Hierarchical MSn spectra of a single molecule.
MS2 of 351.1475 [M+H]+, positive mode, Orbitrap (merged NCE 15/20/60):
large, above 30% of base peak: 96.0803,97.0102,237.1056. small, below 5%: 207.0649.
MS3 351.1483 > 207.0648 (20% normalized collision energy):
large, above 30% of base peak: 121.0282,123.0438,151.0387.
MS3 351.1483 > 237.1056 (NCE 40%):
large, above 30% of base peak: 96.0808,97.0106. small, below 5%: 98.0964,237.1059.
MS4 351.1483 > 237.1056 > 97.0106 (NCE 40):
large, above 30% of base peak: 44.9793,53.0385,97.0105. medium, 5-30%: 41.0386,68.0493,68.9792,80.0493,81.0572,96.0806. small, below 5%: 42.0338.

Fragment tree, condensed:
C16H23N4O3S+ -(C7H14NS)-> C9H9N3O3+
C16H23N4O3S+ -(C4H6N2O2)-> C12H17N2OS+ -(C7H12N2O)-> C5H5S+
{"formula": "C16H22N4O3S", "smiles": "COCc1noc(C2CCCCN2CC(=O)NCc2cccs2)n1"}
